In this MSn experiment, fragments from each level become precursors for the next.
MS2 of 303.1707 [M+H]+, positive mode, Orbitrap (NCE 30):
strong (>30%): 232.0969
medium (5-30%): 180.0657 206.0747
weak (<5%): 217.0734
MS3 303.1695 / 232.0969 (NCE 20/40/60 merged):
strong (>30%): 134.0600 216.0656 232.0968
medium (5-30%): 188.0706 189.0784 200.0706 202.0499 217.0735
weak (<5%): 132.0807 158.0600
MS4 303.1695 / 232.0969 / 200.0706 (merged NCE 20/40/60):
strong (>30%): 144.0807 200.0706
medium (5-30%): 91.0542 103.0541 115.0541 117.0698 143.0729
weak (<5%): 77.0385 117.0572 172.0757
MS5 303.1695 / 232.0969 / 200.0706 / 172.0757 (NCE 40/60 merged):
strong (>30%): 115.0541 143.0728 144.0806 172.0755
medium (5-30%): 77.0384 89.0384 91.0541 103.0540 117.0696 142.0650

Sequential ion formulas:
C17H23N2O3+, minus C4H9N gives C13H14NO3+, minus CH4O gives C12H10NO2+, minus CO gives C11H10NO+
Formula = C17H22N2O3
Smiles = C(c1c(C)[nH]c2c(OC)ccc(OC)c2c1=O)N1CCCC1
